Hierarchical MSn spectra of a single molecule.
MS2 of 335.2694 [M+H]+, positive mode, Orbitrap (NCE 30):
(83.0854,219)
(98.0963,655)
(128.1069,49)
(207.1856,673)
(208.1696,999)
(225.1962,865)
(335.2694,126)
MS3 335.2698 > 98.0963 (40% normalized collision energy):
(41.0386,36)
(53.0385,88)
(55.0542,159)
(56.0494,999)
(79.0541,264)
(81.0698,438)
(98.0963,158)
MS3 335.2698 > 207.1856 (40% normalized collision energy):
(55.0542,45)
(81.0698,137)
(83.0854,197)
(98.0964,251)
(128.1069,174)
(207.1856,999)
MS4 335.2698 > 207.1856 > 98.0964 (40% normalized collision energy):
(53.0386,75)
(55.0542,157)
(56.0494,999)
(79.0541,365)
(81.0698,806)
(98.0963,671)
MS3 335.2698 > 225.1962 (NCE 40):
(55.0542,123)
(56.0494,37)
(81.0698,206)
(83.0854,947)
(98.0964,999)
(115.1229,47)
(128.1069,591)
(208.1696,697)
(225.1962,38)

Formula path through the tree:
C20H35N2O2+ -(C14H23NO2)-> C6H12N+
C20H35N2O2+ -(C7H12O2)-> C13H23N2+ -(C7H11N)-> C6H12N+
C20H35N2O2+ -(C7H10O)-> C13H25N2O+
Q: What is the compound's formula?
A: C20H34N2O2
Q: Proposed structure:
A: C1CCCCC1C(=O)NC1CCCCC1NC(=O)C1CCCCC1
Q: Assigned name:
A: N-{2-[(cyclohexylcarbonyl)amino]cyclohexyl}cyclohexanecarboxamide
